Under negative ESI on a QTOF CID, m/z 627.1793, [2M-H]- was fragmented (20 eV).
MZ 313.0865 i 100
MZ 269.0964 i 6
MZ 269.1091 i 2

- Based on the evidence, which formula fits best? C13H18N2O5S
- Which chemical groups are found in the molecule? carboxylic acid, methoxy, sulfonamide, pyridine, piperidine
- Report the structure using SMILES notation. COc1cncc(S(=O)(=O)N2CCCCC2CC(=O)O)c1
